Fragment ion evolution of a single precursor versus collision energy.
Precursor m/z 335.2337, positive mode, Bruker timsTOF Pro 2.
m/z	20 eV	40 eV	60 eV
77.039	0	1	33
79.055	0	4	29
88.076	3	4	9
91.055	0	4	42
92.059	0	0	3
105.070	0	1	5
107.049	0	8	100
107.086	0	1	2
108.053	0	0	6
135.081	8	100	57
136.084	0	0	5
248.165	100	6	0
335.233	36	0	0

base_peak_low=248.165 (C15H22NO2+); base_peak_high=107.049 (C7H7O+)
Question: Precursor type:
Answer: [M+H]+
Question: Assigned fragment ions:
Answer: 248.165 C15H22NO2+; 135.081 C9H11O+; 107.049 C7H7O+; 91.055 C7H7+; 79.055 C6H7+; 77.039 C6H5+
Question: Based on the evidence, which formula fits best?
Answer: C19H30N2O3
Question: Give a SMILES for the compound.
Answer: CCOc1cccc(CNC(=O)CCC(C)(C)N2CCOCC2)c1
